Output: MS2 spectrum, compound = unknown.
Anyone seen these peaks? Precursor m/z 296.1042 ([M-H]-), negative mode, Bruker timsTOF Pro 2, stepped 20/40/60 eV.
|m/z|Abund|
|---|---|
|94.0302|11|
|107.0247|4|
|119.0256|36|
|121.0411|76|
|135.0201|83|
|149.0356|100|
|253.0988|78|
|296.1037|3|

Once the [M-H]- adduct is accounted for, M = 296.1042 + 1.0073 = 297.1115 Da.
Accurate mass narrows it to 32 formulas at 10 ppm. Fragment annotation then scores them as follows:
C16H15N3O3 +0.5 ppm, 100%
C11H16ClN7O +3.3 ppm, 100%
C13H16FN3O4 -3.4 ppm, 100%
Equal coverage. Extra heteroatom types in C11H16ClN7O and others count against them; C16H15N3O3 stands (+0.5 ppm, RDBE 11).
Identify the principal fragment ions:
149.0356 C7H5N2O2-, loss of C9H9NO
135.0201 C6H3N2O2-, loss of C10H11NO
121.0411 C6H5N2O-, loss of C10H9NO2
119.0256 C6H3N2O-, loss of C10H11NO2
107.0247 C5H3N2O-, loss of C11H11NO2
Structure: CCc1cccc(NC(=O)Cn2c(=O)oc3cccnc32)c1 (C16H15N3O3).
